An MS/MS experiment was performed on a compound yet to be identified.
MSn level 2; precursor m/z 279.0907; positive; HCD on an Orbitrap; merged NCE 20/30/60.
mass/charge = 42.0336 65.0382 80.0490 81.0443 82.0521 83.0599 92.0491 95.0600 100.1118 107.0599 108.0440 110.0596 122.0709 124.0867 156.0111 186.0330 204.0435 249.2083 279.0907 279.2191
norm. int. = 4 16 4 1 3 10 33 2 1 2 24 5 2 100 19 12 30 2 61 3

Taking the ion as [M+H]+, the neutral mass is 279.0907 - 1.0073 = 278.0834 Da.
Exam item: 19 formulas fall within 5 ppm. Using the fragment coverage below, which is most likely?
C12H14N4O2S -1.2 ppm, 88%
C7H15ClN8S +1.9 ppm, 77%
C10H8F2N8 -2.1 ppm, 88%
C9H12F2N4O4 +2.7 ppm, 76%
C12H14N4O2S or C10H8F2N8? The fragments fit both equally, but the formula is C12H14N4O2S (-1.2 ppm, RDBE 8).
Can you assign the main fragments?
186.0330 C6H8N3O2S+, loss of C6H7N
156.0111 C6H6NO2S+, loss of C6H9N3
124.0867 C6H10N3+, loss of C6H5NO2S
92.0491 C6H6N+, loss of C6H9N3O2S
Proposed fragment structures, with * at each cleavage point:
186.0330 *S(=O)(=O)Nc1cc(C)nc(C)n1
156.0111 *S(=O)(=O)c1ccc(N)cc1
124.0867 *Nc1cc(C)nc(C)n1
92.0491 *c1ccc(N)cc1
Answer: Sulfisomidine; C12H14N4O2S; Cc1cc(NS(=O)(=O)c2ccc(N)cc2)nc(C)n1
